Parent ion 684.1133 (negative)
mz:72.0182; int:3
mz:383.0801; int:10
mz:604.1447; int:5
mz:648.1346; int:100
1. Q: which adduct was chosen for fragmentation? [M+Cl]-
2. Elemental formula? C31H25F2N5O7S
3. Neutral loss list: ClH (hydrogen chloride) to 648.1346
4. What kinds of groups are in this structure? carboxylic acid; methoxy; aniline nitrogen; sulfonamide; benzene ring; pyridine; pyrimidine
5. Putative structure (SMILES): COc1ncc(-c2ccc3c(Nc4cc(Oc5cc(F)cc(F)c5)cc(C(=O)O)c4)c(S(=O)(=O)NC4CC4)cnc3c2)c(OC)n1
6. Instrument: Orbitrap ID-X
7. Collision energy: 20% (normalized)
